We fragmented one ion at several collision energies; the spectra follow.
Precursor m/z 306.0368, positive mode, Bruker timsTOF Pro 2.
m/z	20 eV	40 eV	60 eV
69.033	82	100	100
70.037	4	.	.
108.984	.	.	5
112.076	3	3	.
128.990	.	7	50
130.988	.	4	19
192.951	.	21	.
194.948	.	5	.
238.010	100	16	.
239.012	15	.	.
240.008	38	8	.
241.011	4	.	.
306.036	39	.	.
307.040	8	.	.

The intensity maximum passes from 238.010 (C8H10ClFNO2S+) at low energy to 69.033 (C4H5O+) at high energy.
1. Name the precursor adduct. [M+H]+
2. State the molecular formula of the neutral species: C12H13ClFNO3S
3. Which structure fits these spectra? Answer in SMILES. O=C(NCCS(=O)(=O)c1ccc(Cl)c(F)c1)C1CC1
